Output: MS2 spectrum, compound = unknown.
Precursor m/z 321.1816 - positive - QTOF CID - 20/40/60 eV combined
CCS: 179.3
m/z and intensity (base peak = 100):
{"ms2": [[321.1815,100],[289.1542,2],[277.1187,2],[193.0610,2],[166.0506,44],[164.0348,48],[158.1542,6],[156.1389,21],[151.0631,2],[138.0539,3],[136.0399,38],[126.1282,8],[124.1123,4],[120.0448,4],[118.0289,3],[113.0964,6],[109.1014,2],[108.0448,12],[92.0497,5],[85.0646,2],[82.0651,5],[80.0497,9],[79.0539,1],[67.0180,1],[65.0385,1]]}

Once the [M+H]+ adduct is accounted for, M = 321.1816 - 1.0073 = 320.1743 Da.
27 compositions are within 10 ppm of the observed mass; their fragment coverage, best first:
C17H24N2O4 +2.2 ppm, 98%
C10H24N8O2S +0.1 ppm, 78%
C15H26F2N2OS +2.9 ppm, 78%
C12H25ClN6O2 +4.9 ppm, 71%
C15H21FN6O -5.5 ppm, 40%
The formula C17H24N2O4 best accounts for the observed fragments, at +2.2 ppm and RDBE 7.
Product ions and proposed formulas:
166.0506 C8H8NO3+, loss of C9H17NO
164.0348 C8H6NO3+, loss of C9H19NO
156.1389 C9H18NO+, loss of C8H7NO3
136.0399 C7H6NO2+, loss of C10H19NO2
108.0448 C6H6NO+, loss of C11H19NO3
Interpreted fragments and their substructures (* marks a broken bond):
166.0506 *C(=O)c1cc(C(=O)O)cnc1C
164.0348 *C(=O)c1cc(C(=O)O)cnc1C
156.1389 *N1CCCC1(CCC)COC
136.0399 *c1cc(C(=O)O)cnc1C
The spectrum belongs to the C17H24N2O4 compound CCCC1(COC)CCCN1C(=O)c1cc(C(=O)O)cnc1C.
